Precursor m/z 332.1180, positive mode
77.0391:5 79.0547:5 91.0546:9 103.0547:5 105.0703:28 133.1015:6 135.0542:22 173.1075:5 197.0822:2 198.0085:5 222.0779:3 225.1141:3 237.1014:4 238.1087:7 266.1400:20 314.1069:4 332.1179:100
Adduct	[M+H]+
Formula	C15H17N5O2S
Fragments	198.0085 C5H4N5O2S+; 133.1015 C10H13+; 105.0703 C8H9+; 103.0547 C8H7+; 91.0546 C7H7+
Smiles	CCc1ccc(S(=O)(=O)Nc2nc3cnccn3n2)cc1CC
Instrument	Bruker timsTOF Pro 2
Collision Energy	20/40/60 eV combined
Ccs	181.7
